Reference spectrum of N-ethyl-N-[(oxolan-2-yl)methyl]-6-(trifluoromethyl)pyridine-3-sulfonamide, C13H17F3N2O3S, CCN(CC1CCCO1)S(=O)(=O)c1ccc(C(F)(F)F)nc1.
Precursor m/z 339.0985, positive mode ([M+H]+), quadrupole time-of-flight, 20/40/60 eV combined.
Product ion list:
MZ:
84.081 85.065 96.025 101.020 126.016 127.023 128.031 128.108 129.115 136.037 146.022 148.038 164.033 209.984 211.999 227.010 239.010 255.042 267.042 339.100
norm. int.:
13.3 26.3 6.6 8.3 12.4 7.4 23.8 19.9 14.7 7.5 100.0 7.5 10.4 12.7 7.8 6.8 4.8 74.9 88.4 85.1
ion:
[C5H10N+] [C5H9O+] - - - - [C6H4F2N+] [C7H14NO+] [C7H15NO+] - [C6H3F3N+] [C6H5F3N+] - [C6H3F3NO2S+] [C6H5F3NO2S+] [C6H6F3N2O2S+] [C7H6F3N2O2S+] [C8H10F3N2O2S+] [C9H10F3N2O2S+] [C13H18F3N2O3S+]
Collision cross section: 168.5
